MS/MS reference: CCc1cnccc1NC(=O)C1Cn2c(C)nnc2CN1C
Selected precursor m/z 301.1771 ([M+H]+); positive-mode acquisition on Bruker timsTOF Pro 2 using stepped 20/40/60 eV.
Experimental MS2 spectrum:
abundant (over 30%): m/z 301.1775 [C15H21N6O+],151.0981 [C7H11N4+],123.0921 [C7H11N2+]
less abundant (5 to 30%): m/z 273.1825 [C14H21N6+],177.1025 [C10H13N2O+],110.0718 [C5H8N3+],108.0686 [C6H8N2+],82.0657 [C5H8N+]
low abundance (up to 5%): m/z 177.1263,147.0923 [C9H11N2+],145.0761 [C9H9N2+],80.0500 [C5H6N+]
